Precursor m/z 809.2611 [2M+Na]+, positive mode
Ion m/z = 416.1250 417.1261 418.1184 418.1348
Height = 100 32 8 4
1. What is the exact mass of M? 393.1358
2. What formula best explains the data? C18H23N3O5S
3. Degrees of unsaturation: 9
4. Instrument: Bruker timsTOF Pro 2
5. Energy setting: 60 eV
6. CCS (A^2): 268.9
